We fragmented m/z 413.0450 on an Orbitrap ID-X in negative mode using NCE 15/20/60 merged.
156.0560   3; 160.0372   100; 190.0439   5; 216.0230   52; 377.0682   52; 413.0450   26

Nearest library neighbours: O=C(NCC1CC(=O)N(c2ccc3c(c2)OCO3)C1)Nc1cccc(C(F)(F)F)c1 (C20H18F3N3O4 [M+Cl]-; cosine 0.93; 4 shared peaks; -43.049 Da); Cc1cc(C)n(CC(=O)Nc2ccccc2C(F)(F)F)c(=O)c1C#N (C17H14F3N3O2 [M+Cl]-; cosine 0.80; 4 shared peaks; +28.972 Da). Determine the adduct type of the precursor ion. [M+Cl]-. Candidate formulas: C18H15FO8 (+1.3 ppm), C17H13F3N4OS (-1.6 ppm), C15H20Cl2N2O5 (+1.8 ppm); 87 CHNOPSFCl formulas within 5 ppm. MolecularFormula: C17H13F3N4OS. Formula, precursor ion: C17H13ClF3N4OS-. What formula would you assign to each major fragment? 377.0682 C17H12F3N4OS-, 216.0230 C10H6N3OS-. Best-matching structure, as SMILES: O=C(NCc1nccnc1-c1ccsc1)Nc1ccc(C(F)(F)F)cc1.
